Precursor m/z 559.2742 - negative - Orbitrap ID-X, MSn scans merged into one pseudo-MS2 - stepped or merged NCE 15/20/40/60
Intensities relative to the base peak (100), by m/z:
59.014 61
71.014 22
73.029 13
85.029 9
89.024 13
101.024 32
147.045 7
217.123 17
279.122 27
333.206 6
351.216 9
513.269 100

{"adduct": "[M+HCOO]-", "formula": "C26H42O10", "smiles": "CC1(CCOC2OC(CO)C(O)C(O)C2O)CCC23OC2(C1)C(O)CC1C(C)(C(=O)O)CCCC13C"}
